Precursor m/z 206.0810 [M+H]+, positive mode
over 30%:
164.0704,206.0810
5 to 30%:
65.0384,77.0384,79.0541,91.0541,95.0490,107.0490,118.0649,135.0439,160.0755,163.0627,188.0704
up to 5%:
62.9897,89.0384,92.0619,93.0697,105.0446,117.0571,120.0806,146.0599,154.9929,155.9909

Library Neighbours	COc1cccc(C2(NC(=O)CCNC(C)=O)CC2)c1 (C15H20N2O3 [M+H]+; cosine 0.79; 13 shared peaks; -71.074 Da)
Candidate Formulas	C9H13F2NS (+0.2 ppm), C11H11NO3 (-0.8 ppm), C6H12ClN5O (+3.3 ppm), C5H12N5O2P (+4.2 ppm)
Formula	C11H11NO3
Precursor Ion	C11H12NO3+
Fragments	164.0704 C9H10NO2+, 107.0490 C7H7O+, 91.0541 C7H7+
Smiles	CN1C(=O)CCc2cc(C(=O)O)ccc21
Name	1-methyl-2-oxo-1,2,3,4-tetrahydroquinoline-6-carboxylic acid
Instrument	Orbitrap ID-X, MSn scans merged into one pseudo-MS2
Collision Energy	merged NCE 20/40/45/60
